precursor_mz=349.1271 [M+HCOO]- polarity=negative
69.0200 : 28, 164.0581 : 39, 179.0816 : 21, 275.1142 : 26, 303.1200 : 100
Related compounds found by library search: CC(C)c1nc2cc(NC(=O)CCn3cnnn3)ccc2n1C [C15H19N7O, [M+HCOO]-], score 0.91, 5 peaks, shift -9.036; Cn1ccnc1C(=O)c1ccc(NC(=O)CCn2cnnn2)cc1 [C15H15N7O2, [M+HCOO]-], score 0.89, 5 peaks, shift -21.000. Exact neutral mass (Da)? 304.1284. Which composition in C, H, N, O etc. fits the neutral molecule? C13H16N6O3. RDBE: 9. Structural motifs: amide; methoxy; benzene ring. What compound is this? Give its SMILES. n1cn(CCC(=O)Nc2cc(NC(C)=O)ccc2OC)nn1. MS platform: Orbitrap ID-X. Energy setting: stepped or merged NCE 15/20/60.
